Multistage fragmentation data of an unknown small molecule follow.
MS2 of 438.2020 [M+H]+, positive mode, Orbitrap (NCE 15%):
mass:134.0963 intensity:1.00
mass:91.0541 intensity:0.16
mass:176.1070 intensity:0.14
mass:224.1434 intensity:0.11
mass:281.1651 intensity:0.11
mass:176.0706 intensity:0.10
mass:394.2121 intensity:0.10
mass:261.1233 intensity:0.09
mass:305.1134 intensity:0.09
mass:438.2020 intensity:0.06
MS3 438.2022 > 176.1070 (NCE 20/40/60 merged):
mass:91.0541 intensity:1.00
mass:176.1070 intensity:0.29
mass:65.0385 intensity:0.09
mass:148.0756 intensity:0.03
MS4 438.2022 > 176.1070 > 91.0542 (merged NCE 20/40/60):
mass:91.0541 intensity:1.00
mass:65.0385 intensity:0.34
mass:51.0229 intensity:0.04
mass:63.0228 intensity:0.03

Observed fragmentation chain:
C24H28N3O5+ -(C13H14N2O4)-> C11H14NO+ -(C4H7NO)-> C7H7+
Formula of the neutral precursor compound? C24H27N3O5. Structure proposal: O=C(NCC(=O)N1CCc2ccccc2C1)C1CC(O)CN1C(=O)OCc1ccccc1.
